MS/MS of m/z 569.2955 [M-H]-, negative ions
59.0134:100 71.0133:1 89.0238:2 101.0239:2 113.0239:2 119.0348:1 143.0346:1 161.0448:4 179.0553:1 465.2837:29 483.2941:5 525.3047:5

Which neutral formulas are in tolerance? C24H45F6N2O4P (+1.2 ppm), C29H46O11 (-2.2 ppm), C25H43ClN8O5 (-3.0 ppm), C39H39FN2O (-3.3 ppm); 159 CHNOPSFCl formulas within 5 ppm
Molecular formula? C29H46O11
Can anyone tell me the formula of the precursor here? C29H45O11-
Product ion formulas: 525.3047 C28H45O9-, 483.2941 C26H43O8-, 465.2837 C26H41O7-, 161.0448 C6H9O5-, 59.0134 C2H3O2-
Key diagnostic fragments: 113.0239 = hexuronic-acid or hexose ring fragment, 59.0134 = acetate or sugar cross-ring ion
Can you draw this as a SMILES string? C=C1C(OC2OC(CO)C(O)C(O)C2O)CC2C(C)(C)C(O)CCC2(C)C1CCC(C)=CCOC(=O)CC(=O)O
Instrument: Orbitrap ID-X
Collision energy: NCE 20
